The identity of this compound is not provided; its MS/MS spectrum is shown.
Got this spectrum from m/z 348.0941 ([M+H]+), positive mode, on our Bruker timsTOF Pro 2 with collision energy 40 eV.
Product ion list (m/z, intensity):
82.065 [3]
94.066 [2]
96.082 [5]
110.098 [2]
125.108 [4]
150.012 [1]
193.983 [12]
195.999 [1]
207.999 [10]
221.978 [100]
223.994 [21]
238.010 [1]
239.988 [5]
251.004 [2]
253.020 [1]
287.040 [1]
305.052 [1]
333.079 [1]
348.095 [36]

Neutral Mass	347.0859
Fragments	223.994 C10H7ClNOS+; 221.978 C10H5ClNOS+; 193.983 C9H5ClNS+; 125.108 C7H13N2+; 96.082 C6H10N+; 82.065 C5H8N+
Formula	C17H18ClN3OS
Smiles	CN1CC2CN(C(=O)c3csc(-c4cccc(Cl)c4)n3)CC2C1
